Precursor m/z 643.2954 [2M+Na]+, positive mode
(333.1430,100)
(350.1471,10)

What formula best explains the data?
C15H22N2O5
Molecular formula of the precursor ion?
C30H44N4NaO10+
Instrument:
Bruker timsTOF Pro 2
Energy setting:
20 eV
CCS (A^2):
261.0
